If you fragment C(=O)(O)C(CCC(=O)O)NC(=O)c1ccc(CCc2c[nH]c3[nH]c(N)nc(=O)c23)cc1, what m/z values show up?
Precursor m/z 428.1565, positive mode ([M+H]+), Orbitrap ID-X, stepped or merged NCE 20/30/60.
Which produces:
strong (>30%): 163.061 299.115
medium (5-30%): 119.049 281.104
weak (<5%): 121.039 146.035
